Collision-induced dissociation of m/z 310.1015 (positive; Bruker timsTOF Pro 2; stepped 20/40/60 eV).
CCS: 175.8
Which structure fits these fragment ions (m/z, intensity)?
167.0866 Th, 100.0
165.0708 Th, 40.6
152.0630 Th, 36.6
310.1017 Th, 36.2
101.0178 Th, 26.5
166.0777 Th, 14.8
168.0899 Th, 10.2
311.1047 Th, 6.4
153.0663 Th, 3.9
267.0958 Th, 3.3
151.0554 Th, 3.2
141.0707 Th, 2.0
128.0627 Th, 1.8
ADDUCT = [M+H]+
NEUTRAL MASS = 309.0936
PRECURSOR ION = C17H16N3OS+
FRAGMENTS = 167.0866 C13H11+, 165.0708 C13H9+, 101.0178 C3H5N2S+
FORMULA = C17H15N3OS
RDBE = 12
GROUPS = amide; benzene ring
SMILES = Cc1nnsc1C(=O)NC(c1ccccc1)c1ccccc1
